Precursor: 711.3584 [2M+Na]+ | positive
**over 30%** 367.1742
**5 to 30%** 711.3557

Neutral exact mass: 344.1848. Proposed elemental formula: C18H24N4O3. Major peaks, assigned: 367.1742 C18H24N4NaO3+. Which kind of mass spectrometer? Bruker timsTOF Pro 2. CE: 20 eV. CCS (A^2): 266.8.
